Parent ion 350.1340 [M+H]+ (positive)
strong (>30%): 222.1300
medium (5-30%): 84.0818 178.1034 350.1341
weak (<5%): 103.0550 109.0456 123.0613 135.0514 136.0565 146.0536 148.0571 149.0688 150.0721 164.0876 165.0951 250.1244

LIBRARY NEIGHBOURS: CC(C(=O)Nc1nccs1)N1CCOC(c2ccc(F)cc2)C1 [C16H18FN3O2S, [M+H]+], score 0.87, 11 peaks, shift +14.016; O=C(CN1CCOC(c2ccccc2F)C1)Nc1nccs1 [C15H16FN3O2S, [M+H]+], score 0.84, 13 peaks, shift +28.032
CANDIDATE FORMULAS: C25H16FN (+0.1 ppm), C17H20FN3O2S (+2.0 ppm), C16H22ClF2NO3 (+3.1 ppm), C16H25ClFNO2S (-3.2 ppm), C10H20F4N5O2P (-6.7 ppm); 76 CHNOPSFCl formulas within 10 ppm
FORMULA: C17H20FN3O2S
FRAGMENTS: 250.1244 C14H17FNO2+, 178.1034 C11H13FN+, 84.0818 C5H10N+
SMILES: Fc1ccc(C2CN(C(C)C(=O)Nc3nccs3)CC(C)O2)cc1
INSTRUMENT: Bruker timsTOF Pro 2
COLLISION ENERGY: 20/40/60 eV combined
CCS: 185.9
